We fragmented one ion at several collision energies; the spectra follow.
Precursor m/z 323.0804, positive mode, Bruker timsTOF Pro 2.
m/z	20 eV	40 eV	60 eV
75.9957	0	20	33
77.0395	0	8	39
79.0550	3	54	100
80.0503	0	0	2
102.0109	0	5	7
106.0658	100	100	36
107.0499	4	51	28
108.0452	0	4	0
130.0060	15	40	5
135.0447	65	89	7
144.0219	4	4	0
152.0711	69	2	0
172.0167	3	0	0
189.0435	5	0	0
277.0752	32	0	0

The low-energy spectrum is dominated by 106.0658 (C7H8N+), the high-energy spectrum by 79.0550 (C6H7+).
Precursor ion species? [M+H]+
Major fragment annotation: 277.0752 C14H14ClN2O2+; 152.0711 C8H10NO2+; 135.0447 C8H7O2+; 130.0060 C5H5ClNO+; 107.0499 C7H7O+; 106.0658 C7H8N+; 79.0550 C6H7+; 77.0395 C6H5+
Empirical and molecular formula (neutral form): C15H15ClN2O4
Which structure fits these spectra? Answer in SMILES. Cc1noc(Cl)c1CCC(=O)NC(C(=O)O)c1ccccc1
